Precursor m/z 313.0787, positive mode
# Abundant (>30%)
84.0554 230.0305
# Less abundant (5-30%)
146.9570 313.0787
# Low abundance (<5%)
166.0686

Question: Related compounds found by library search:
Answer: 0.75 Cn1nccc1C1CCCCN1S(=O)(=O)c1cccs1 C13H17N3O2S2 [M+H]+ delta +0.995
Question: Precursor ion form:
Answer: [M+H]+
Question: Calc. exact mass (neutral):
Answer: 312.0715
Question: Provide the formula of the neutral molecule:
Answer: C12H16N4O2S2
Question: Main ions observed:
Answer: 230.0305 C9H12NO2S2+; 146.9570 C4H3O2S2+; 84.0554 C3H6N3+
Question: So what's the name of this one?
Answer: 2-(4-METHYL-4H-1,2,4-TRIAZOL-3-YL)-1-(THIOPHENE-2-SULFONYL)PIPERIDINE
Question: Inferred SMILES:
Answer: Cn1cnnc1C1CCCCN1S(=O)(=O)c1cccs1
Question: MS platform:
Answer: Orbitrap ID-X
Question: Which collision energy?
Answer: NCE 30
